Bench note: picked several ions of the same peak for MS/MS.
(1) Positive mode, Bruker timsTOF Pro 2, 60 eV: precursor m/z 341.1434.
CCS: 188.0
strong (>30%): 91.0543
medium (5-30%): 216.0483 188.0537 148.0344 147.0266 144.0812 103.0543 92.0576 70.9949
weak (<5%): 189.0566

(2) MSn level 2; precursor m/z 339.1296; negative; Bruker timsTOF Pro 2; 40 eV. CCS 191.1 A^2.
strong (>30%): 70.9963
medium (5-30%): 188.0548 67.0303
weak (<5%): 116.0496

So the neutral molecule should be 340.1361 from 341.1434 as [M+H]+, 340.1369 from 339.1296 as [M-H]-.
1. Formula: C18H20N4OS
2. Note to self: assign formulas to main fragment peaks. from the [M-H]- precursor, 188.0548 C11H10NS-, 67.0303 C3H3N2-
3. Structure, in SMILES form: Cc1nc(Cc2ccccc2)sc1C(=O)NC(C)Cn1ccnc1
4. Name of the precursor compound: 2-benzyl-N-[1-(1H-imidazol-1-yl)propan-2-yl]-4-methyl-1,3-thiazole-5-carboxamide
